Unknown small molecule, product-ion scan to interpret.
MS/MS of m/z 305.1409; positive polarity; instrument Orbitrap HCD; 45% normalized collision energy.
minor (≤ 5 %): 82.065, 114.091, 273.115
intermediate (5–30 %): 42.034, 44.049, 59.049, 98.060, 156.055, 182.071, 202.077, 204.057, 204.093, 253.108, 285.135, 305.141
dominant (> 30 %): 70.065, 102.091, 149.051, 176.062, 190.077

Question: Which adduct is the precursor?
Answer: [M+H]+
Question: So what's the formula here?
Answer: C15H17FN4O2
Question: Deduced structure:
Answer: Fc1cccc2ncnc(N3CCN(CCOC)C(=O)C3)c12
